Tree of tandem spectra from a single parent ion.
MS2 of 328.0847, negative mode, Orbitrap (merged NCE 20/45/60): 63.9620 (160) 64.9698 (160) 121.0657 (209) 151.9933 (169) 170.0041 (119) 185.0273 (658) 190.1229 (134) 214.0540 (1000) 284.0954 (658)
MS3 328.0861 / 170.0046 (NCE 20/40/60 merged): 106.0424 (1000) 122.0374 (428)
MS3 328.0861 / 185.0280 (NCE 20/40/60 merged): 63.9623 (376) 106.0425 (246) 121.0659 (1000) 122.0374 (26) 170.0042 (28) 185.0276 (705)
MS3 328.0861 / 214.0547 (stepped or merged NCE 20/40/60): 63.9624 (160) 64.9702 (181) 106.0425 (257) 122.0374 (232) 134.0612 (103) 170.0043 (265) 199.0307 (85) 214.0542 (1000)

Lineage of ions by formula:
C14H18NO6S-, minus C7H12NO3 gives C7H6O3S-
C14H18NO6S-, minus C6H9NO3 gives C8H9O3S-
C14H18NO6S-, minus C5H6O3 gives C9H12NO3S-
adduct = [M-H]-
formula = C14H19NO6S
smiles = N(C)(C1CCOC1)S(=O)(=O)c1ccc(OC)cc1CC(=O)O
